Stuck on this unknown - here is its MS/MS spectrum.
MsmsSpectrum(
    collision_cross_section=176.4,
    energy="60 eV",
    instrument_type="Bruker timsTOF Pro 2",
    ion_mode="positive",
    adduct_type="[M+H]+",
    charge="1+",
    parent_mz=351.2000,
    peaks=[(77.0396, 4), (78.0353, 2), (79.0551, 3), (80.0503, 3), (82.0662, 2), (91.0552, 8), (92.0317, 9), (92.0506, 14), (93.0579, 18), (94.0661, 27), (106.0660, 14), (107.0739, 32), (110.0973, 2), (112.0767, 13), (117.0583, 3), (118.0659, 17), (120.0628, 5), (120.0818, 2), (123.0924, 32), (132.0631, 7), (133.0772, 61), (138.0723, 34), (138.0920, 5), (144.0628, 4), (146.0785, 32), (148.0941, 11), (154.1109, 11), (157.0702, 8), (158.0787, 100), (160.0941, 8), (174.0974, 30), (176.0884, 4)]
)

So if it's [M+H]+, the molecule itself is 351.2000 - 1.0073 = 350.1927 Da.
Note: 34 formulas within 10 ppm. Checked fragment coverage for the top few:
C13H22N10O2 0.0 ppm, 80%
C15H25F3N4O2 -0.7 ppm, 80%
C16H29F2N2O2P -2.1 ppm, 84%
C18H24F2N4O +2.6 ppm, 96%
C11H21F3N10 +7.0 ppm, 90%
With C18H24F2N4O, the peak at m/z 112.0767 becomes C6H10NO+; with C11H21F3N10 it stays unassigned.
C18H24F2N4O explains the most fragment signal, so it is taken as the formula (+2.6 ppm, 8 rings plus double bonds).
With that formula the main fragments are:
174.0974 C8H12F2N2+, loss of C10H13N2O
158.0787 C8H10F2N+, loss of C10H15N3O
154.1109 C8H14N2O+, loss of C10H11F2N2
148.0941 C7H12F2N+, loss of C11H13N3O
146.0785 C7H10F2N+, loss of C11H15N3O
112.0767 C6H10NO+, loss of C12H15F2N3
92.0317 C3H4F2N+, loss of C15H21N3O
Cleaved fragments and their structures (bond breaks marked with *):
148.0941 *C1CCN(CC(F)F)CC1
146.0785 *C1CCN(CC(F)F)CC1
112.0767 *C(=O)C1CCN(*)CC1
Identification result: 1-(2,2-difluoroethyl)-N-[2-(2-methyl-1H-1,3-benzodiazol-1-yl)ethyl]piperidine-4-carboxamide (C18H24F2N4O) with SMILES Cc1nc2ccccc2n1CCNC(=O)C1CCN(CC(F)F)CC1.
